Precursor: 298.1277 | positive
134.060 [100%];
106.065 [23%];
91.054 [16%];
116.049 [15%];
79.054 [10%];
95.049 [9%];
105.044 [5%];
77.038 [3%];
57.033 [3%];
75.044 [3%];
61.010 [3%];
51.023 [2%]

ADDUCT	[M+H]+
NEUTRAL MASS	297.1212
FORMULA	C14H19NO6
FRAGMENTS	134.060 C8H8NO+; 116.049 C8H6N+; 106.065 C7H8N+; 95.049 C6H7O+; 91.054 C7H7+; 79.054 C6H7+; 77.038 C6H5+; 57.033 C3H5O+
GROUPS	ester, alcohol, aniline nitrogen, glycoside, benzene ring
SMILES	CNc1ccccc1C(=O)OC1OC(C)C(O)C(O)C1O
INSTRUMENT	Orbitrap ID-X
COLLISION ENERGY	NCE 60
